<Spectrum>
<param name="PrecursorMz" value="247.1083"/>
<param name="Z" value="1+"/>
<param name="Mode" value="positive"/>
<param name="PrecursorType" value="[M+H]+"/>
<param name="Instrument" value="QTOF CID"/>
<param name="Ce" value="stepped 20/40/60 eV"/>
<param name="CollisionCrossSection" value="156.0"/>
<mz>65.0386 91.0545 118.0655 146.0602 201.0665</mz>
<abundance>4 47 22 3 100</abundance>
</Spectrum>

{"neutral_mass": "246.1004", "formula": "C13H14N2O3", "fragments": "201.0665 C11H9N2O2+; 91.0545 C7H7+", "smiles": "CCOC(=O)c1nn(-c2ccc(C)cc2)cc1O"}
